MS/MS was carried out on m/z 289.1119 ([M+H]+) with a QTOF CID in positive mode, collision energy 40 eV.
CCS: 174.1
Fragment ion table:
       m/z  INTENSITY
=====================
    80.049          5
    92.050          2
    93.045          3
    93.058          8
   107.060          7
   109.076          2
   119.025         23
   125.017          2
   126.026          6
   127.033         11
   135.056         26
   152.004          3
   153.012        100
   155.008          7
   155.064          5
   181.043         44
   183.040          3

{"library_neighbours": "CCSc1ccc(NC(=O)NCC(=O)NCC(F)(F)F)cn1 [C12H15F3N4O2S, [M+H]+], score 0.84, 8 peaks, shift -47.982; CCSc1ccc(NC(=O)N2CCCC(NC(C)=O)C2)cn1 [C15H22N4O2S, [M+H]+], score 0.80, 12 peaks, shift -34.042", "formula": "C14H16N4OS", "fragments": "181.043 C8H9N2OS+; 153.012 C6H5N2OS+; 135.056 C7H7N2O+; 127.033 C5H7N2S+; 119.025 C6H3N2O+", "smiles": "CCSc1ccc(NC(=O)NCc2ccncc2)cn1"}
